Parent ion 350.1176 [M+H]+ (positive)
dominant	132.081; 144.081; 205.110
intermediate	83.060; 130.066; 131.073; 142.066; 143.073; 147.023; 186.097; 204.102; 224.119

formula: C16H19N3O4S
precursor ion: C16H20N3O4S+
smiles: O=S(=O)(c1ccnn1C)N1CC(CCC(=O)O)Cc2ccccc21
instrument: Bruker timsTOF Pro 2
collision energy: 40 eV
ccs: 170.8
